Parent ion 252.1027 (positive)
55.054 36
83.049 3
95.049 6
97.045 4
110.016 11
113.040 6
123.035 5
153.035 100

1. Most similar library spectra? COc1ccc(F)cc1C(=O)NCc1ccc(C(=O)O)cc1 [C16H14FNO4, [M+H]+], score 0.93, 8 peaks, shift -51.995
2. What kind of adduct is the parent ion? [M+H-H2O]+
3. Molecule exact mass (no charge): 269.1063
4. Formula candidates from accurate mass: C10H21Cl2N3O (-0.7 ppm), C13H16FNO4 (-1.3 ppm), C8H17ClFN5O2 (+1.9 ppm), C7H17FN5O3P (+2.5 ppm), C16H15NO3 (+3.0 ppm); 9 CHNOPSFCl formulas within 5 ppm
5. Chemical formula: C13H16FNO4
6. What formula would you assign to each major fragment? 153.035 C8H6FO2+; 113.040 C6H6FO+; 110.016 C6H3FO+; 97.045 C6H6F+; 55.054 C4H7+
7. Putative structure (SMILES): COc1ccc(C(=O)NC(C)C(C)C(=O)O)c(F)c1
8. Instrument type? Orbitrap ID-X
9. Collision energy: 60% (normalized)
